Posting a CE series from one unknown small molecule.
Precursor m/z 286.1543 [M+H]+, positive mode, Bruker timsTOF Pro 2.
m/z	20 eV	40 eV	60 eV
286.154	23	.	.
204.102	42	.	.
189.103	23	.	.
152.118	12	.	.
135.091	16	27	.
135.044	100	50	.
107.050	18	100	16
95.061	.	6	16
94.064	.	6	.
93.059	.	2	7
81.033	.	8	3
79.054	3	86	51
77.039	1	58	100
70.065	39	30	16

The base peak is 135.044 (C8H7O2+) when the collision energy is low and 77.039 (C6H5+) when it is high.
Q: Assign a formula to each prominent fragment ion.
204.102 C12H14NO2+, 189.103 C11H13N2O+, 152.118 C8H14N3+, 135.091 C8H11N2+, 135.044 C8H7O2+, 107.050 C7H7O+, 95.061 C5H7N2+, 79.054 C6H7+
Write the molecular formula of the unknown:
C16H19N3O2
What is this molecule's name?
4-{1-[2-(furan-2-yl)cyclopropanecarbonyl]pyrrolidin-2-yl}-1-methyl-1H-pyrazole
Propose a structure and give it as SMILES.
Cn1cc(C2CCCN2C(=O)C2CC2c2ccco2)cn1
